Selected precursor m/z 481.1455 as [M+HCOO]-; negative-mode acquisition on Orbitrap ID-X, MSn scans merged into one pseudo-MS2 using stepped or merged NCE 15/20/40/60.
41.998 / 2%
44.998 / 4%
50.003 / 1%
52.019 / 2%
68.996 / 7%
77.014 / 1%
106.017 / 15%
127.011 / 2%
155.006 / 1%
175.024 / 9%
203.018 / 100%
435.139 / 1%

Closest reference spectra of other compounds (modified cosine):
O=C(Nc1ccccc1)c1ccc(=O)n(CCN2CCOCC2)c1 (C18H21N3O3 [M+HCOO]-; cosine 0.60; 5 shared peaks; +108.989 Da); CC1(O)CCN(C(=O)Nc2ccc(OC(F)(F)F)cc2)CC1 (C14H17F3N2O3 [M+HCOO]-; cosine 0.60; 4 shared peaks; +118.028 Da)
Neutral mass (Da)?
436.1471
Based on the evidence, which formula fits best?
C19H19F3N6O3
What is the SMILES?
COc1ccccc1NC(=O)N1CCC(COc2ccc3nnc(C(F)(F)F)n3n2)C1
